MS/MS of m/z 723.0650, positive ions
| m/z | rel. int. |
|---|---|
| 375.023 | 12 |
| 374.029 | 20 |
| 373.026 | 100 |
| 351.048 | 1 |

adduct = [2M+Na]+
formula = C13H13F3N2O2S2
instrument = Bruker timsTOF Pro 2
collision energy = 20/40/60 eV combined
ccs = 258.0
